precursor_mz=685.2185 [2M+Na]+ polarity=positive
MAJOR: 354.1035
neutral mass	331.1144
formula	C14H16F3N3O3
instrument	Bruker timsTOF Pro 2
collision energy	20 eV
ccs	236.8
